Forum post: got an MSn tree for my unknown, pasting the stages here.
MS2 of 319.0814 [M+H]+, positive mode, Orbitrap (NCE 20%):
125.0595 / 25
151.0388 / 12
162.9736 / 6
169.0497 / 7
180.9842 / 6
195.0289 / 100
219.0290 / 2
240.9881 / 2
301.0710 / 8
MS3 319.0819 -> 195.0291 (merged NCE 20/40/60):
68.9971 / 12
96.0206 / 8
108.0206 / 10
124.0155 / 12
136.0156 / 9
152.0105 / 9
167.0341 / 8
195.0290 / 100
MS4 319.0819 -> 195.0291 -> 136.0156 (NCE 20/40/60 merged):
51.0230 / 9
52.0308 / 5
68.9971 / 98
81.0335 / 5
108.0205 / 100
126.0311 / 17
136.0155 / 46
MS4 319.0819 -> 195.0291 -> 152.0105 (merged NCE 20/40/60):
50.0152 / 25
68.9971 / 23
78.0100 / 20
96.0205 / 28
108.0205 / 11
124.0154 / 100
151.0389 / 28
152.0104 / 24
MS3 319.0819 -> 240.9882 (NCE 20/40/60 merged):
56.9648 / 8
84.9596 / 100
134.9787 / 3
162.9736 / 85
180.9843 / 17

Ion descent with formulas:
C16H15O7+ -(C7H8O2)-> C9H7O5+ -(C2H3O2)-> C7H4O3+
C16H15O7+ -(C7H8O2)-> C9H7O5+ -(C2H3O)-> C7H4O4+
1. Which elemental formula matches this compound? C16H14O7
2. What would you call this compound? methyl 2-(2,6-dihydroxy-4-methylbenzoyl)-3,5-dihydroxybenzoate
3. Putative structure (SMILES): COC(=O)c1cc(O)cc(O)c1C(=O)c1c(O)cc(C)cc1O
